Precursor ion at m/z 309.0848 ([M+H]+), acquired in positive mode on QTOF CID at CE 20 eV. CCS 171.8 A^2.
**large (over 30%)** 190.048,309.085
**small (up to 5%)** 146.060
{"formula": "C15H11F3N2O2", "fragments": "190.048 C8H7F3NO+, 146.060 C9H8NO+", "smiles": "N#Cc1ccc(OCCn2cc(C(F)(F)F)ccc2=O)cc1"}
